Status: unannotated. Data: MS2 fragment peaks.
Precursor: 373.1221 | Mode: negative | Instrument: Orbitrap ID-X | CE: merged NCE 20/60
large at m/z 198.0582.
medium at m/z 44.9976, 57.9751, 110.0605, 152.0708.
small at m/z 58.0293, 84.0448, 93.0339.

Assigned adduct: [M+HCOO]-. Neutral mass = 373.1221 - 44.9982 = 328.1239 Da.
Formula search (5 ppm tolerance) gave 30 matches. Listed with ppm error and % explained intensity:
C13H21ClN6S +0.6 ppm, 100%
C8H18F2N8O2S -0.8 ppm, 100%
C18H20N2O2S -2.0 ppm, 100%
C11H20N8S2 -4.1 ppm, 100%
C13H23F3N2S2 -4.8 ppm, 100%
Fragment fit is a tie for C18H20N2O2S and C11H20N8S2. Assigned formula C18H20N2O2S (-2.0 ppm, RDBE 10).
Observed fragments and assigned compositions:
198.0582 C9H12NO2S-, loss of C10H9NO2
152.0708 C8H10NO2-, loss of C11H11NO2S
110.0605 C6H8NO-, loss of C13H13NO3S
93.0339 C6H5O-, loss of C13H16N2O3S
58.0293 C2H4NO-, loss of C17H17NO3S
Match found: C18H20N2O2S / Cc1ccc(CNC(=O)CCSCc2c[nH]c3ccccc23)o1
